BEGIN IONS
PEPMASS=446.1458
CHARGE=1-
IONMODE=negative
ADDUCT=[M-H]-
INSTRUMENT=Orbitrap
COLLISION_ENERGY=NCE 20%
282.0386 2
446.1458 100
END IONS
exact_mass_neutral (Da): 447.1529
Identify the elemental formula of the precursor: C24H21FN5OS-
Provide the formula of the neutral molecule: C24H22FN5OS
Hydrogen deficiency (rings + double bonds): 16
Give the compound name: 2-{2-[(3-FLUOROPHENYL)SULFANYL]-1H-INDOL-3-YL}-1-[4-(PYRIMIDIN-2-YL)PIPERAZIN-1-YL]ETHAN-1-ONE
Structure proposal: O=C(Cc1c(Sc2cccc(F)c2)[nH]c2ccccc12)N1CCN(c2ncccn2)CC1
